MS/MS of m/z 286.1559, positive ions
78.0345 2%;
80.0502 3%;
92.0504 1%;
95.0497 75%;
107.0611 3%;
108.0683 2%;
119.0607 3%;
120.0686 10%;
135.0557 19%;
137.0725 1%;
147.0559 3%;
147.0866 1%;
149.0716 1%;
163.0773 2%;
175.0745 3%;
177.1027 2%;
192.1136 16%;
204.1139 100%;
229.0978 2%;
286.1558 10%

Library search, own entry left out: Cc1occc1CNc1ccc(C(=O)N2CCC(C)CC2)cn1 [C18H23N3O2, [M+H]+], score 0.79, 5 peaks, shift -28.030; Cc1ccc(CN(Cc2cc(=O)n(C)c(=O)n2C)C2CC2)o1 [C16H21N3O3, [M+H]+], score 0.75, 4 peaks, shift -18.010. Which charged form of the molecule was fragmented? [M+H]+. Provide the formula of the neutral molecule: C16H19N3O2. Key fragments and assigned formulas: 204.1139 C11H14N3O+; 135.0557 C7H7N2O+; 95.0497 C6H7O+. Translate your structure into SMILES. Cc1occc1CN(C)c1ccc(C(=O)NC2CC2)cn1. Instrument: Bruker timsTOF Pro 2. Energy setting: stepped 20/40/60 eV. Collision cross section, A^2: 172.6.
